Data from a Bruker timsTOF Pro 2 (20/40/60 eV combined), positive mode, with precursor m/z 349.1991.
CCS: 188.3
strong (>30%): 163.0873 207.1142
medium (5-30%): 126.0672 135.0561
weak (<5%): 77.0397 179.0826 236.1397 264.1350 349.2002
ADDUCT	[M+H]+
FORMULA	C16H24N6O3
SMILES	C(=O)(NCc1nc(N(C)C)no1)c1nn(CC)c2c1CC(C)OC2C
